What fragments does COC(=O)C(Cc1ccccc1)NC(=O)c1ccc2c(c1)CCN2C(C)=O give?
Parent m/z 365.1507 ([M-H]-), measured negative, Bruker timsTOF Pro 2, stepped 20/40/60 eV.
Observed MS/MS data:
large | 365.1530, 333.1246
medium | 215.0825, 155.0629
small | 274.0980, 263.1239, 171.0552
